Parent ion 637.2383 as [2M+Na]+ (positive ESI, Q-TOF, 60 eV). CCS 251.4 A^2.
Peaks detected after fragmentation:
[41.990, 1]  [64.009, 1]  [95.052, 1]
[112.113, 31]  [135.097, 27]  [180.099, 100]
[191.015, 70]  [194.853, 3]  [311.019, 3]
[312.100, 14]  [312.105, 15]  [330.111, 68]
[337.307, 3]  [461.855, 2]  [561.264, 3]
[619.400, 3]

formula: C16H21NO3S
smiles: O=C(O)CN(C(=O)C1CC1c1ccsc1)C1CCCCC1
